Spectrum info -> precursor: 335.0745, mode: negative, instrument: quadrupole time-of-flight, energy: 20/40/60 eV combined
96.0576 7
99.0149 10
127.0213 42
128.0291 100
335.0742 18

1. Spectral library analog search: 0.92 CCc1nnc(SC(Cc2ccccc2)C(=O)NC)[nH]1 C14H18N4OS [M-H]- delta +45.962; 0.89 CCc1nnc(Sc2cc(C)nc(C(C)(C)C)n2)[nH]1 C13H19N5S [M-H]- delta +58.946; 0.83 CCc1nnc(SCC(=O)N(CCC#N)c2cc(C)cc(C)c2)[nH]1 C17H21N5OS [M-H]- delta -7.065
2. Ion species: [M-H]-
3. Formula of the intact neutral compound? C15H17ClN4OS
4. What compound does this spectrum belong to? 1-(2-chlorophenyl)-3-[(5-ethyl-4H-1,2,4-triazol-3-yl)sulfanyl]piperidin-2-one
5. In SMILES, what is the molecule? CCc1nnc(SC2CCCN(c3ccccc3Cl)C2=O)[nH]1
